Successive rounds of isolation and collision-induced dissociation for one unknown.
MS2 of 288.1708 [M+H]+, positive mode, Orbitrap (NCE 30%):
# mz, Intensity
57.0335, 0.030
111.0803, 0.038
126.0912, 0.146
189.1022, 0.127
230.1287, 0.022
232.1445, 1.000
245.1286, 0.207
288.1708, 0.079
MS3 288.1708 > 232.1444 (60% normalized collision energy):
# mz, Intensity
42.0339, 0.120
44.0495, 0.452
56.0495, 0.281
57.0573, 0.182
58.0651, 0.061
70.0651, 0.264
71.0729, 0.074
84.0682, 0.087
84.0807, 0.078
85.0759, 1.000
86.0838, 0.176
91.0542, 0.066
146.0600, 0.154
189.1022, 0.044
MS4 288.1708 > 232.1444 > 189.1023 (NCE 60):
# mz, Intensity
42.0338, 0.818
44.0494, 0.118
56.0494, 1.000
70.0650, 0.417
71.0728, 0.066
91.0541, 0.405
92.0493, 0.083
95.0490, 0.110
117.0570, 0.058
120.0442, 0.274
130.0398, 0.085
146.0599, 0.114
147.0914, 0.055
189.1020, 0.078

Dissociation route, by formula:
C16H22N3O2+ -(C3H4O)-> C13H18N3O+ -(C2H5N)-> C11H13N2O+
Molecular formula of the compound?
C16H21N3O2
Top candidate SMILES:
CCC(=O)N1CCN(CCOc2ccccc2C#N)CC1
